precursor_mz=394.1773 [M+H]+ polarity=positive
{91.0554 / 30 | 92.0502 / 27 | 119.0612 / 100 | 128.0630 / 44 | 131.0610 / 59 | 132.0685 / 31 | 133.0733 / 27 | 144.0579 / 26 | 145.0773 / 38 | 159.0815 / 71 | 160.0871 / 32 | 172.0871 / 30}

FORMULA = C22H23N3O4
DIAGNOSTIC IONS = 91.0554 = benzyl/tropylium
NAME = 7-ethyl-4-{[4-(2-nitrophenyl)piperazin-1-yl]methyl}-2H-chromen-2-one
SMILES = CCc1ccc2c(CN3CCN(c4ccccc4[N+](=O)[O-])CC3)cc(=O)oc2c1
INSTRUMENT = Bruker timsTOF Pro 2
COLLISION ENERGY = 60 eV
CCS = 198.1
